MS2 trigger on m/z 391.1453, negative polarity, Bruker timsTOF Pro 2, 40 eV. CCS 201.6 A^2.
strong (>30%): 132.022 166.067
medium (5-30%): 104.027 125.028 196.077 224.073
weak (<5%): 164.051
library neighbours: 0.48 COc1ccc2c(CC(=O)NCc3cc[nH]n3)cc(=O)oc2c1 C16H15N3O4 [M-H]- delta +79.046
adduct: [M-H]-
formula: C23H21FN2O3
fragments: 196.077 C10H11FNO2-; 166.067 C9H9FNO-; 132.022 C8H4O2-; 125.028 C6H4FNO-; 104.027 C7H4O-
rdbe: 14
smiles: CC1CN(C(=O)Cc2cccc(OCc3cccnc3)c2)c2ccc(F)cc2O1
name: 1-(7-fluoro-2-methyl-3,4-dihydro-2H-1,4-benzoxazin-4-yl)-2-{3-[(pyridin-3-yl)methoxy]phenyl}ethan-1-one
